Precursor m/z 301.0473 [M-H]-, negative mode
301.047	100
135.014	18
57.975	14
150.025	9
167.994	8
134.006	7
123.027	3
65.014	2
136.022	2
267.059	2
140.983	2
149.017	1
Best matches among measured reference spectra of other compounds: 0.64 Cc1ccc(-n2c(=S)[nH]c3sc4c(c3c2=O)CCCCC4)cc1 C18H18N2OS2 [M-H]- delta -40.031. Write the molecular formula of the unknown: C15H14N2OS2. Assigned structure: Cc1sc2[nH]c(=S)n(Cc3ccccc3)c(=O)c2c1C. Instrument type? Orbitrap ID-X. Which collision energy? merged NCE 20/60.
